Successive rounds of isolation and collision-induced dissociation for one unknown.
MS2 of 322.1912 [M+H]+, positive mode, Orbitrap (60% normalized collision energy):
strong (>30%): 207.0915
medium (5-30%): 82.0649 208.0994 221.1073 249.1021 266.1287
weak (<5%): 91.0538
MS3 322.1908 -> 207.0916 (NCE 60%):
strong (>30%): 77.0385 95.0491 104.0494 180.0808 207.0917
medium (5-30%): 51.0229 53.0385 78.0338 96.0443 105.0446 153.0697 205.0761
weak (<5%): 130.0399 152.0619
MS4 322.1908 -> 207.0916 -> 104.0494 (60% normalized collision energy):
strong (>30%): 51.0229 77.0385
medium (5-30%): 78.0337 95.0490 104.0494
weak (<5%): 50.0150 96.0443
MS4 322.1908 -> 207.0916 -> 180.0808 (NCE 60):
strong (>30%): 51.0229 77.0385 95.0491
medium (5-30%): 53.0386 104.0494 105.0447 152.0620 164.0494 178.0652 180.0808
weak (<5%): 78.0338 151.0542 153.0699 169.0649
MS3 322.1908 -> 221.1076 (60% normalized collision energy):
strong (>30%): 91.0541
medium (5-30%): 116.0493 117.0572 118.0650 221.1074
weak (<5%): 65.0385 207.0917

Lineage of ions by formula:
C20H24N3O+ -(C6H13NO)-> C14H11N2+ -(CHN)-> C13H10N+
C20H24N3O+ -(C5H11NO)-> C15H13N2+
{"formula": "C20H23N3O", "smiles": "CC(C)(C)NC(=O)CCc1ccc2nc(-c3ccccc3)[nH]c2c1"}
